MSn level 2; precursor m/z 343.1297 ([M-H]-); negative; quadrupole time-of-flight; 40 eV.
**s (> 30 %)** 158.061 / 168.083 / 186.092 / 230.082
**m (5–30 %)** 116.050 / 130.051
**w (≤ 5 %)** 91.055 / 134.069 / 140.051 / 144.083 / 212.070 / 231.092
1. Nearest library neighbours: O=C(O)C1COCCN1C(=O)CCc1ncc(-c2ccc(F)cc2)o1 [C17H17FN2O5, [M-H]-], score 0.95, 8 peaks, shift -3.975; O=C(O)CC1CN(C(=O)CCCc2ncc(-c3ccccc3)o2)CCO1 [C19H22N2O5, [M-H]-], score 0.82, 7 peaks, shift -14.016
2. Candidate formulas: C18H20N2O5 (-0.7 ppm), C15H21FN2O6 (-4.0 ppm), C21H22ClFO (+7.7 ppm); 72 CHNOPSFCl formulas within 10 ppm
3. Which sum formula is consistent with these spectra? C18H20N2O5
4. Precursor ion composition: C18H19N2O5-
5. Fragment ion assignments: 186.092 C12H12NO-, 168.083 C12H10N-, 158.061 C10H8NO-, 130.051 C5H8NO3-, 116.050 C8H6N-
6. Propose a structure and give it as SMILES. Cc1ccc(-c2cnc(CCC(=O)N3CCOCC3C(=O)O)o2)cc1
7. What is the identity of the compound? 4-{3-[5-(4-methylphenyl)-1,3-oxazol-2-yl]propanoyl}morpholine-3-carboxylic acid
